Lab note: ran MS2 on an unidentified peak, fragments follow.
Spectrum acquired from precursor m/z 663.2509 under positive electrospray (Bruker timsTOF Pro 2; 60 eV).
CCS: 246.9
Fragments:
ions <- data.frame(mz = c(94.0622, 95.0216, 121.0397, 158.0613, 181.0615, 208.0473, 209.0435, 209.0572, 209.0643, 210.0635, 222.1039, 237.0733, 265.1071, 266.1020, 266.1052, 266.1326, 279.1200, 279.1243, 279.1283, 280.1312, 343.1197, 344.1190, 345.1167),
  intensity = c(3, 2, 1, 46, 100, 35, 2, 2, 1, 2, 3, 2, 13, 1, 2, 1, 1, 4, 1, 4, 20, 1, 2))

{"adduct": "[2M+Na]+", "formula": "C15H20N4O2S", "groups": "urea, benzene ring, pyrazole", "smiles": "CC(CS(C)=O)N(C)C(=O)Nc1ccn(-c2ccccc2)n1", "name": "3-(1-methanesulfinylpropan-2-yl)-3-methyl-1-(1-phenyl-1H-pyrazol-3-yl)urea"}
